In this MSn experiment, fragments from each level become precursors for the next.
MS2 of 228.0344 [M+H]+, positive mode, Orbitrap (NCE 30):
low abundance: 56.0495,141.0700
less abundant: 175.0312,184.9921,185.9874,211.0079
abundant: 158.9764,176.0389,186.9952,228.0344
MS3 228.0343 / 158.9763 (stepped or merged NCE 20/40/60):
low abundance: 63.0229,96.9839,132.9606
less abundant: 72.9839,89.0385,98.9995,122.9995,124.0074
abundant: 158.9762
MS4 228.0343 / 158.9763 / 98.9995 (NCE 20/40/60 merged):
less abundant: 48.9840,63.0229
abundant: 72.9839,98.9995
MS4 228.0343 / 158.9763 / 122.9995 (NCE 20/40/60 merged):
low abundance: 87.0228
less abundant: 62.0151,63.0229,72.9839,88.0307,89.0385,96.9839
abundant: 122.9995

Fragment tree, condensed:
C11H12Cl2N+, minus C4H7N gives C7H5Cl2+, minus C2HCl gives C5H4Cl+
C11H12Cl2N+, minus C4H7N gives C7H5Cl2+, minus ClH gives C7H4Cl+
Q: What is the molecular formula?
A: C11H11Cl2N
Q: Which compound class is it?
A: Organoheterocyclic compounds > Piperidines > Phenylpiperidines
Q: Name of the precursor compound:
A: Amitifadine
Q: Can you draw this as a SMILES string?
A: Clc1ccc(C23CNCC2C3)cc1Cl
